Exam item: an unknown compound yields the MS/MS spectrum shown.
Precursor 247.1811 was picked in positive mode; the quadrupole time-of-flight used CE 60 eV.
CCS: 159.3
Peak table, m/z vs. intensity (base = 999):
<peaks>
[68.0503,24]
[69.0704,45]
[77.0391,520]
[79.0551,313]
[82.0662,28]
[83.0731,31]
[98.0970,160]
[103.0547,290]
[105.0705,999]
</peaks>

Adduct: [M+H]+
Neutral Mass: 246.1732
Diagnostic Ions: 77.0391 = phenyl
Formula: C15H22N2O
Groups: amide, secondary amine, benzene ring, piperidine
Smiles: C1(NC(=O)Cc2cccc(C)c2)CNCCC1C
